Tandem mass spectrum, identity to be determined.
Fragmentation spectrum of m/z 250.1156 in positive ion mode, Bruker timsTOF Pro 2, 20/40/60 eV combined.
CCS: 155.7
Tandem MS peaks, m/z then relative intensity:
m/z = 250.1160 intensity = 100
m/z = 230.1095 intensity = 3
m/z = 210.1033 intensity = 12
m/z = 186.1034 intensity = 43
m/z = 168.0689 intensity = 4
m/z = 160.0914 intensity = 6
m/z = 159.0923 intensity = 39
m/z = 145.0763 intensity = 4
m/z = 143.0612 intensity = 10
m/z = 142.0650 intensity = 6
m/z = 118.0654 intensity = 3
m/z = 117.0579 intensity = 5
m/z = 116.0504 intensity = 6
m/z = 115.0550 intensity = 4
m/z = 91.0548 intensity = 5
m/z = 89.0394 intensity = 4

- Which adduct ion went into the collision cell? [M+H]+
- Assigned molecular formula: C13H13F2N3
- Structural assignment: Cc1ccc2ncnc(NC3CC(F)(F)C3)c2c1
